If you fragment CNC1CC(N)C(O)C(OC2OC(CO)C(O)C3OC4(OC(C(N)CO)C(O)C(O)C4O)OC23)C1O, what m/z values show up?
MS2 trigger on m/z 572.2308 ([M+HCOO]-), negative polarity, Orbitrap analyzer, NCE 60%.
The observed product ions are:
m 5-30%: 71.0134 [C3H3O2-], 85.0291 [C4H5O2-], 87.0086 [C3H3O3-], 89.0240 [C3H5O3-], 96.0451 [C5H6NO-], 113.0241 [C5H5O3-], 114.0557 [C5H8NO2-], 116.0350 [C4H6NO3-], 140.0345 [C6H6NO3-], 175.1085 [C7H15N2O3-], 206.0665 [C7H12NO6-]. s 30-100%: 59.0134 [C2H3O2-], 75.0083 [C2H3O3-], 83.0134 [C4H3O2-], 88.0400 [C3H6NO2-], 99.0084 [C4H3O3-].
